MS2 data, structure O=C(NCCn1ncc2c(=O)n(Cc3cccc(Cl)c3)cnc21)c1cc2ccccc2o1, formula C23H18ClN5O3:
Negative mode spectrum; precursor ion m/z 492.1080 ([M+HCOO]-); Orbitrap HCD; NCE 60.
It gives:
tall, >30%: 44.998 134.023 259.039 [C12H8ClN4O-]
short, <5%: 117.034 [C8H5O-]
